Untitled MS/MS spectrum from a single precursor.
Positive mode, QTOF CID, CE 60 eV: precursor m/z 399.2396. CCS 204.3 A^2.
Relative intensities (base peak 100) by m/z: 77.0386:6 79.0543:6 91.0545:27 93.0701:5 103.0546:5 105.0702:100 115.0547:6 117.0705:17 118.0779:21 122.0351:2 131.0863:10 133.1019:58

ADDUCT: [M+H]+
FORMULA: C22H30N4O3
SMILES: CC1CN(C(=O)Nc2ccnn2Cc2ccc(C(C)C)cc2)CC2(CCOC2)O1
NAME: 7-methyl-N-(1-{[4-(propan-2-yl)phenyl]methyl}-1H-pyrazol-5-yl)-2,6-dioxa-9-azaspiro[4.5]decane-9-carboxamide
